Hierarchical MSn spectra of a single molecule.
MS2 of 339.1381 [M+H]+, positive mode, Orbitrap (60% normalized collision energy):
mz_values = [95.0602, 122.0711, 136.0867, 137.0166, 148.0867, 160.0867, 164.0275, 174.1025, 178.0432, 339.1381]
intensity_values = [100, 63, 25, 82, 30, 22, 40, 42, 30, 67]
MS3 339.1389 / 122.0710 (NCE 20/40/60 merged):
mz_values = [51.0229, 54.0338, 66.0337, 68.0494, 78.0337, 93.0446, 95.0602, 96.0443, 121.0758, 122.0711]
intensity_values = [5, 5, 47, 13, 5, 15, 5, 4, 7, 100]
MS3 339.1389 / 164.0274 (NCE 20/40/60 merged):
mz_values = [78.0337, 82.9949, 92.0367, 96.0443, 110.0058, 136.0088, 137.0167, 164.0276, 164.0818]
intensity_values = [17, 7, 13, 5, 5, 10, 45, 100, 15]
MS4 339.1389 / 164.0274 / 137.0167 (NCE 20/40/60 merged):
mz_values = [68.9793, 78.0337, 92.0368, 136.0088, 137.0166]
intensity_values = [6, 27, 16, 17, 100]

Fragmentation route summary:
C17H19N6S+, minus C11H11N3S gives C6H8N3+
C17H19N6S+, minus C10H13N3 gives C7H6N3S+, minus CHN gives C6H5N2S+
- From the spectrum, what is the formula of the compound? C17H18N6S
- Proposed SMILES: C12CN(c3nc4cnccc4s3)CC1CN(c1ncncc1C)C2
